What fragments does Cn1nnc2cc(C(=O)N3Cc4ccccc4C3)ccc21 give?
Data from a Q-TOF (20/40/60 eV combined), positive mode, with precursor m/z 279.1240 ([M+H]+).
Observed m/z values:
91.0545 (57) = C7H7+ | 104.0498 (24) = C7H6N+ | 117.0577 (19) = C8H7N+ | 118.0652 (25) = C8H8N+ | 132.0449 (55) = C8H6NO+ | 146.0605 (54) = C9H8NO+ | 160.0511 (39) = C8H6N3O+ | 279.1250 (100) = C16H15N4O+
Collision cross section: 167.4
